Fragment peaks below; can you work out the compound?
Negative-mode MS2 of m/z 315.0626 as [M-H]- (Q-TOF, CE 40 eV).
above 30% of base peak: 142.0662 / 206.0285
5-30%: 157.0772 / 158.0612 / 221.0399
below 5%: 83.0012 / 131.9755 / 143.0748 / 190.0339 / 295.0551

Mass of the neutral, [M-H]- basis: 315.0626 + 1.0073 = 316.0699 Da
Accurate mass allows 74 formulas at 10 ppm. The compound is C13H14F2N2O3S (+1.8 ppm, 7 rings plus double bonds).
How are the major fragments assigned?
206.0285 C10H8NO2S-, loss of C3H5F2NO
142.0662 C10H8N-, loss of C3H5F2NO3S
Substructures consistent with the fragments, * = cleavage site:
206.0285 *S(=O)(=O)c1ccc(C)c2ncccc12
142.0662 *c1ccc(C)c2ncccc12
Structure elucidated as Cc1ccc(S(=O)(=O)NCC(F)(F)CO)c2cccnc12; its formula is C13H14F2N2O3S.
